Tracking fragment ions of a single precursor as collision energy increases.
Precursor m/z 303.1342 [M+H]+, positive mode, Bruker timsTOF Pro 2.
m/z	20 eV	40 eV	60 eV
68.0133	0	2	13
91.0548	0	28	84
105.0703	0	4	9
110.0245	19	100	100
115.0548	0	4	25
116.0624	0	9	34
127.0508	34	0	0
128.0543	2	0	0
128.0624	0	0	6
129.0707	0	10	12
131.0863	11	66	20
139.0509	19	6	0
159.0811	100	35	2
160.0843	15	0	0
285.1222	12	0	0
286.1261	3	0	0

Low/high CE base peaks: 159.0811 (C11H11O+) / 110.0245 (C5H4NO2+).
- what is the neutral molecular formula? C16H18N2O4
- 2D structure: c1(C)ocnc1C(=O)NCC(Cc1ccccc1C)C(=O)O
- Title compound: 3-[(5-methyl-1,3-oxazol-4-yl)formamido]-2-[(2-methylphenyl)methyl]propanoic acid
